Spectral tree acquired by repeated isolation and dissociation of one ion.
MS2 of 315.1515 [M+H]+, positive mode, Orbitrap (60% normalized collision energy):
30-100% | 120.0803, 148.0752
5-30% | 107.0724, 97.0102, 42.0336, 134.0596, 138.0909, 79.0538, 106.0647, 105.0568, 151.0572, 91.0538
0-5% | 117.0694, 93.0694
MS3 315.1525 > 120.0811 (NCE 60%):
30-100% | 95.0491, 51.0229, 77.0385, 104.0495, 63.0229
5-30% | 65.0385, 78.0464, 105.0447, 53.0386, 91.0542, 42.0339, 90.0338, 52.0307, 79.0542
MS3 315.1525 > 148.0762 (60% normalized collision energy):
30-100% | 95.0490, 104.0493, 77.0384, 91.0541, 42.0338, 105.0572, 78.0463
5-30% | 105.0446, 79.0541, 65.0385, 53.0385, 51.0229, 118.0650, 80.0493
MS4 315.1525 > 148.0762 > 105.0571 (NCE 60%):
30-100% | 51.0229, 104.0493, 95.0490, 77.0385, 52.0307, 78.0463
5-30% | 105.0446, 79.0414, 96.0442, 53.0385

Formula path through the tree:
C18H23N2OS+ -(C10H13NOS)-> C8H10N+
C18H23N2OS+ -(C9H13NS)-> C9H10NO+ -(C2H3O)-> C7H7N+
FORMULA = C18H22N2OS
SMILES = CN(C)c1cccc(C(=O)N2CCC(c3ccsc3)CC2)c1
